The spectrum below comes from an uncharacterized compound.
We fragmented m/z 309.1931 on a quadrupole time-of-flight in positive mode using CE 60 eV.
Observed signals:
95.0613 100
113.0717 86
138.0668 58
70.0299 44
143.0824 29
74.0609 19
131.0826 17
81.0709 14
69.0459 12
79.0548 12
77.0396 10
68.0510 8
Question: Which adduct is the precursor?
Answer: [M+H]+
Question: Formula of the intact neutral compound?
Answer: C15H24N4O3
Question: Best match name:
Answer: N-[2-(1H-pyrazol-1-yl)ethyl]-3,7-dioxa-10-azaspiro[5.6]dodecane-10-carboxamide
Question: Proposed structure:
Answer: O=C(NCCn1cccn1)N1CCOC2(CCOCC2)CC1
